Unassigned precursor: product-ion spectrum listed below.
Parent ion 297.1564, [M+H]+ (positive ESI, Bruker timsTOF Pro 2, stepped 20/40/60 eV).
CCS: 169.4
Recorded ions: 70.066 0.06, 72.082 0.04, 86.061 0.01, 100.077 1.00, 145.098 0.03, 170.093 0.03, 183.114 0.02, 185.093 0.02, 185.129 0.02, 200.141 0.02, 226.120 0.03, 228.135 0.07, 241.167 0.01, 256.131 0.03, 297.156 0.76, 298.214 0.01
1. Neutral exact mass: 296.1485
2. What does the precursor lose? C2H3N (acetonitrile) to 256.131
3. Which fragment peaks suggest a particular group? 100.077 = methylene-morpholinium
4. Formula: C13H20N4O4
5. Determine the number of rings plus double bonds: 6
6. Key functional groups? amide, tertiary amine, morpholine
7. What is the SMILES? Cc1noc(COC2CN(C(=O)C3CN(C)CCO3)C2)n1
8. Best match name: 4-methyl-2-{3-[(3-methyl-1,2,4-oxadiazol-5-yl)methoxy]azetidine-1-carbonyl}morpholine
